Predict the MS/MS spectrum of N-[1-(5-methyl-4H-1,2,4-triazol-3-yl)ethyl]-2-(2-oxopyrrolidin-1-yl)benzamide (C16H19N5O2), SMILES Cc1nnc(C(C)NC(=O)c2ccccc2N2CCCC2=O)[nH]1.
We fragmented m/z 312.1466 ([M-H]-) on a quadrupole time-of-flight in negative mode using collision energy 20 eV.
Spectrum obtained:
strong (>30%): 312.1478 [C16H18N5O2-] 203.0832 [C11H11N2O2-] 108.0569 [C5H6N3-]
medium (5-30%): 185.0732 [C11H9N2O-]
